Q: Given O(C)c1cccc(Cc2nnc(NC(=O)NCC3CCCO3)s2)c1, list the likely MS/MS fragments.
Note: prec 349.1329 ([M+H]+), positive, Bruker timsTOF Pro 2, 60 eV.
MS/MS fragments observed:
mz,intensity,formula
67.0543,2,C5H7+
69.0090,4,C2HN2O+
75.0013,22,
77.0389,8,C6H5+
83.9906,2,C3H2NS+
84.0811,2,C5H10N+
85.0651,5,C5H9O+
85.9697,9,
91.0550,26,C7H7+
102.0924,3,C5H12NO+
106.0427,3,
114.0129,26,C3H4N3S+
121.0656,100,C8H9O+
132.0455,5,
138.0138,3,
139.9918,7,C4H2N3OS+
147.0685,8,
165.0247,7,C6H5N4S+
222.0700,5,C10H12N3OS+
248.0496,2,C11H10N3O2S+
CCS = 185.5
